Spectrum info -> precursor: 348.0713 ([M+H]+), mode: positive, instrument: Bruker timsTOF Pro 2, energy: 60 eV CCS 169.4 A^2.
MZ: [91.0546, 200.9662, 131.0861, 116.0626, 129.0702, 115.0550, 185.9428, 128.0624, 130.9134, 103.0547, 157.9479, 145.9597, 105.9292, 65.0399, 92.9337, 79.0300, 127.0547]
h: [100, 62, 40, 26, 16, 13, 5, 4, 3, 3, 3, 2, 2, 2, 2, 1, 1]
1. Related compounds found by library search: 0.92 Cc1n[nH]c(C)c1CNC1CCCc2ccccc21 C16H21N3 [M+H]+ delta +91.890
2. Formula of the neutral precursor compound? C16H18BrN3O
3. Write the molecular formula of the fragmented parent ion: C16H19BrN3O+
4. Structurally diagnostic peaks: 91.0546 = benzyl/tropylium
5. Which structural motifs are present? amide; benzene ring; pyrazole; aryl bromide
6. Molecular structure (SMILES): CCc1n[nH]c(C(=O)NC2CCc3ccccc3C2)c1Br
